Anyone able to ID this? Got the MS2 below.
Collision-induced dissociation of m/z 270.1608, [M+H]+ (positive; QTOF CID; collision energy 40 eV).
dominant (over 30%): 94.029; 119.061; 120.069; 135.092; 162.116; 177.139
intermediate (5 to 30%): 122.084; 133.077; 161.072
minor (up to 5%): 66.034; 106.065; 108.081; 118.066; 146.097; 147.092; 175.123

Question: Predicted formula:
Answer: C16H19N3O
Question: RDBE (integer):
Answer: 9
Question: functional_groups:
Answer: amide; aniline nitrogen; benzene ring
Question: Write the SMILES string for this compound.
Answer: CC1CN(C)c2ccccc2N(C(=O)c2ccc[nH]2)C1
